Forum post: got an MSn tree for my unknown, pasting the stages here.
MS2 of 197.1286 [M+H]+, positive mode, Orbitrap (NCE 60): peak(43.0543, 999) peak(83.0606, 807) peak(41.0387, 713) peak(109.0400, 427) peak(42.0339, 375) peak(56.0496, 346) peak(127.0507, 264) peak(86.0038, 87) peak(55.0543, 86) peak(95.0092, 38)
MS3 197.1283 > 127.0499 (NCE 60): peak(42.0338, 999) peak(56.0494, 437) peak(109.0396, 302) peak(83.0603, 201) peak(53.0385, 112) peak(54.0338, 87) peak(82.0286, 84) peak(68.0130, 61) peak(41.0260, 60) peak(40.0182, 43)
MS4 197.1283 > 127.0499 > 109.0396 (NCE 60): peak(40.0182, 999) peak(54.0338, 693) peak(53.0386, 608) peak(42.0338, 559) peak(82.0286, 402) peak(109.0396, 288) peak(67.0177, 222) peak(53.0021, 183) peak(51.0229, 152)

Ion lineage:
C10H17N2O2+ -(C5H10)-> C5H7N2O2+ -(H2O)-> C5H5N2O+
{"formula": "C10H16N2O2", "smiles": "O=C(O)c1cnn(C(C)C(C)C)c1C"}
